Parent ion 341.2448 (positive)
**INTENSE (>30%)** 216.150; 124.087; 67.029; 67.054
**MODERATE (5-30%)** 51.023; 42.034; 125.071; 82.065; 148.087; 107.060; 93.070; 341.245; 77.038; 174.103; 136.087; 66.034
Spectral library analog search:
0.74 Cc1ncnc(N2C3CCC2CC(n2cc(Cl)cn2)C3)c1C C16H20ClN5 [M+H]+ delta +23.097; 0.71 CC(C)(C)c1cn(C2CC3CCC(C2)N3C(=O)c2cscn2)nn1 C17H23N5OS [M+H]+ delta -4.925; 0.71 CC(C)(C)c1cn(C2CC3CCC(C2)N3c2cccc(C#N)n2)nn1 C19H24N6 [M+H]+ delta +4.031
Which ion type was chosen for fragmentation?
[M+H]+
Formulas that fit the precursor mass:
C19H28N6 (-0.1 ppm), C15H33FN2O5 (+0.5 ppm), C16H29FN6O (-3.4 ppm), C18H32N2O4 (+3.9 ppm), C16H34F2N2OS (+4.5 ppm); 8 CHNOPSFCl formulas within 5 ppm
Which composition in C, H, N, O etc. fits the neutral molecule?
C19H28N6
Can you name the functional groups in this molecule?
piperidine; pyrrolidine; pyrimidine
Predicted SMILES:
Cc1cc(C)nc(N2C3CCC2CC(n2cc(C(C)(C)C)nn2)C3)n1
Instrument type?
Orbitrap ID-X, MSn scans merged into one pseudo-MS2
Collision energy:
stepped or merged NCE 20/30/40/60
